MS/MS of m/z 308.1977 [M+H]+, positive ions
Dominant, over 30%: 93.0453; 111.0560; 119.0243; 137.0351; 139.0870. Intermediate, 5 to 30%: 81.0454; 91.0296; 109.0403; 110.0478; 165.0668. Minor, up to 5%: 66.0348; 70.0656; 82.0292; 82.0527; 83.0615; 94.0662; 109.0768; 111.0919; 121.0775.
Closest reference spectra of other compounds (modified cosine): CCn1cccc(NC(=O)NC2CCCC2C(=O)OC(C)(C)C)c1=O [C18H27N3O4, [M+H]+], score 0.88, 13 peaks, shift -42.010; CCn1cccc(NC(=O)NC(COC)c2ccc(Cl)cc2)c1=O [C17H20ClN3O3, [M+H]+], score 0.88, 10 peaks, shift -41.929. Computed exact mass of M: 307.1896. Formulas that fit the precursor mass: C16H25N3O3 (+2.7 ppm), C14H27F2N3S (+3.4 ppm), C11H26ClN7O (+5.5 ppm); 14 CHNOPSFCl formulas within 10 ppm. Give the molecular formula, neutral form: C16H25N3O3. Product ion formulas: 139.0870 C7H11N2O+, 137.0351 C6H5N2O2+, 119.0243 C6H3N2O+, 111.0560 C5H7N2O+, 109.0403 C5H5N2O+, 93.0453 C5H5N2+, 91.0296 C5H3N2+, 81.0454 C4H5N2+. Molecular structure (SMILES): CCn1cccc(NC(=O)NC2CC(C)(C)OC2(C)C)c1=O. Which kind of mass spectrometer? Bruker timsTOF Pro 2. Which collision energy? 60 eV. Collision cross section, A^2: 179.3.
